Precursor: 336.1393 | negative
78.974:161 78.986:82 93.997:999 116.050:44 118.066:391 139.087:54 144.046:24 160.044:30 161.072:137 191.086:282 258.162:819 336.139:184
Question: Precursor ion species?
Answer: [M-H]-
Question: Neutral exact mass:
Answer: 337.1460
Question: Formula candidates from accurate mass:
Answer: C24H19NO (-0.3 ppm), C10H22F3N3O6 (+1.5 ppm), C16H23N3O3S (+1.7 ppm), C18H24ClNO3 (+6.2 ppm), C10H23ClF3N5O2 (-7.9 ppm); 47 CHNOPSFCl formulas within 10 ppm
Question: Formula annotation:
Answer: C16H23N3O3S
Question: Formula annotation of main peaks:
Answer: 258.162 C15H20N3O-; 118.066 C8H8N-; 93.997 CH4NO2S-
Question: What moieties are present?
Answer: amide; sulfonamide; pyridine
Question: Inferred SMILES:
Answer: CS(=O)(=O)NC1CCCC1CNC(=O)C1CC1c1cccnc1
Question: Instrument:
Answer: Bruker timsTOF Pro 2
Question: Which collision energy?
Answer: 40 eV
Question: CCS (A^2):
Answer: 180.1
